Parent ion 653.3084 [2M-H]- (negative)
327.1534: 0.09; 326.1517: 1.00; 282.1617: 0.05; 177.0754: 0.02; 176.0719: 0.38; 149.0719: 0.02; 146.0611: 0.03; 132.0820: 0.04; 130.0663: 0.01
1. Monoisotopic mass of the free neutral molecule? 327.1583
2. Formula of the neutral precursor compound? C18H21N3O3
3. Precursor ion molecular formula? C36H41N6O6-
4. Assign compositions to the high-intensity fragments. 326.1517 C18H20N3O3-, 282.1617 C17H20N3O-, 176.0719 C10H10NO2-, 132.0820 C9H10N-
5. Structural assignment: Cc1nn(C)c(C)c1CC(=O)N1CC(CC(=O)O)c2ccccc21
6. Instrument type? Bruker timsTOF Pro 2
7. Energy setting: stepped 20/40/60 eV
8. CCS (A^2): 251.4
